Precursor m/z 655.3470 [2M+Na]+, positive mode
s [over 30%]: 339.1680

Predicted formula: C18H24N2O3
Molecular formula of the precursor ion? C36H48N4NaO6+
Instrument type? Bruker timsTOF Pro 2
CE: stepped 20/40/60 eV
Collision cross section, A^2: 261.9
